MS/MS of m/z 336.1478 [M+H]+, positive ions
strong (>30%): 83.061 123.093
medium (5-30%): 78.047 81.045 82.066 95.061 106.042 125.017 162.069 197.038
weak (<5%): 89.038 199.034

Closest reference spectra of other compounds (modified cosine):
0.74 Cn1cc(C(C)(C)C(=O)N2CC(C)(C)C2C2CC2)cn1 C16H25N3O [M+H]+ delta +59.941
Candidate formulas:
C17H22ClN3O2 (+1.4 ppm), C14H26Cl2F3N (+3.2 ppm), C15H18F5N3 (-4.7 ppm), C11H22F4N3O2P (+5.8 ppm), C9H19FN9O2P (+6.5 ppm); 48 CHNOPSFCl formulas within 10 ppm
What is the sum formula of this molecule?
C17H22ClN3O2
Determine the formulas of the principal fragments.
125.017 C7H6Cl+, 123.093 C7H11N2+, 95.061 C5H7N2+, 89.038 C7H5+, 83.061 C4H7N2+, 82.066 C5H8N+, 81.045 C4H5N2+
Proposed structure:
c1c(CCNC(CC)c2nccn2C)cc2c(c1Cl)OCCO2
MS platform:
Bruker timsTOF Pro 2
Collision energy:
60 eV
Collision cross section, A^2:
174.3
